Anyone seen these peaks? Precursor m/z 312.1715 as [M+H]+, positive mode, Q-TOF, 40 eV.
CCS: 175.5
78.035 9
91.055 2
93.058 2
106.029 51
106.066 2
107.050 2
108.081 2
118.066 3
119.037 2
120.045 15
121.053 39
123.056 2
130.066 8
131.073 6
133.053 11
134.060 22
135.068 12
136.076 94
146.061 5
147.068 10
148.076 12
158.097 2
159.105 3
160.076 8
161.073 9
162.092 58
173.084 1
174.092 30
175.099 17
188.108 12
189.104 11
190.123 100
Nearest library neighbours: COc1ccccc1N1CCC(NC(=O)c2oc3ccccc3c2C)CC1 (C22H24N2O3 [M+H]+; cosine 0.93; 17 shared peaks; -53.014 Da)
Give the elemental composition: C18H21N3O2
Formula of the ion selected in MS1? C18H22N3O2+
Going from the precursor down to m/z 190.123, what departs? C6H6N2O
Which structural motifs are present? amide; methoxy; aniline nitrogen; benzene ring; pyridine; piperidine
Canonical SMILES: COc1ccccc1N1CCC(NC(=O)c2cccnc2)CC1
